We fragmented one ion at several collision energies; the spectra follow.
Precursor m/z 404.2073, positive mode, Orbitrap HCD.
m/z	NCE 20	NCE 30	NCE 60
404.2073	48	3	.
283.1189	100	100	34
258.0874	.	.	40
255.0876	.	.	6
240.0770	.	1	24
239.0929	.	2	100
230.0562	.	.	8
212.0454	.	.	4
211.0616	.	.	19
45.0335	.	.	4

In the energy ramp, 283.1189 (C15H15N4O2+) starts as the base peak and 239.0929 (C13H11N4O+) ends as it.
Ion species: [M+H]+
Note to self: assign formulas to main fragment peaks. 283.1189 C15H15N4O2+, 240.0770 C13H10N3O2+, 239.0929 C13H11N4O+, 211.0616 C11H7N4O+
Deduce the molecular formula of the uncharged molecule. C23H25N5O2
What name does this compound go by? 5-ETHYL-N-{2-[ETHYL(PHENYL)AMINO]ETHYL}-4-OXO-4H,5H-PYRAZOLO[1,5-A]QUINOXALINE-2-CARBOXAMIDE
Translate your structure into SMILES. CCN(CCNC(=O)c1cc2c(=O)n(CC)c3ccccc3n2n1)c1ccccc1
